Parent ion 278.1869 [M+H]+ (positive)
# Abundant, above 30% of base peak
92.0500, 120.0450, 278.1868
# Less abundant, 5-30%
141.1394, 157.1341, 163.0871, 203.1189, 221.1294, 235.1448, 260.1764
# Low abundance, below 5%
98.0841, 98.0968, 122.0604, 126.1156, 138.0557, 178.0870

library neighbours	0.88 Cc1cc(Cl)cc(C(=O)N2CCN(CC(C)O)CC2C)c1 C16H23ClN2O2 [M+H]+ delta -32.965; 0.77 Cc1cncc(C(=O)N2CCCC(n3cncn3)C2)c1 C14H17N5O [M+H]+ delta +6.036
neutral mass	277.1790
candidate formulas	C15H23N3O2 (+2.2 ppm), C13H28NO3P (-3.8 ppm), C14H28ClNO2 (-4.4 ppm), C10H24ClN7 (+5.2 ppm), C8H20FN9O (+7.7 ppm); 7 CHNOPSFCl formulas within 10 ppm
formula	C15H23N3O2
fragments	141.1394 C8H17N2+; 120.0450 C7H6NO+; 92.0500 C6H6N+
smiles	Cc1cncc(C(=O)N2CCN(CC(C)O)CC2C)c1
instrument	Bruker timsTOF Pro 2
collision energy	stepped 20/40/60 eV
ccs	170.3
